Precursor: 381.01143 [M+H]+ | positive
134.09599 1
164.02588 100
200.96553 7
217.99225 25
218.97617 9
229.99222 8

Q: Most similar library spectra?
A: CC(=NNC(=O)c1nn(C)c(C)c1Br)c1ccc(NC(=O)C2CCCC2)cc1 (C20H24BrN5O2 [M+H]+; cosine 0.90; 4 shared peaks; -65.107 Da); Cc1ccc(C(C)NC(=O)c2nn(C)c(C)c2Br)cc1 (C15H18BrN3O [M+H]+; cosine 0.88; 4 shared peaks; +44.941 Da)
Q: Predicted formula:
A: C15H14BrClN4O
Q: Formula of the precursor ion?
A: C15H15BrClN4O+
Q: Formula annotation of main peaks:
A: 229.99222 C7H9BrN3O+; 217.99225 C6H9BrN3O+; 200.96553 C6H6BrN2O+; 164.02588 C9H7ClN+
Q: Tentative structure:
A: Cc1c(Br)c(C(=O)NCc2cc3cc(Cl)ccc3[nH]2)nn1C
Q: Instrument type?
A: Orbitrap ID-X
Q: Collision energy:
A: 20% (normalized)
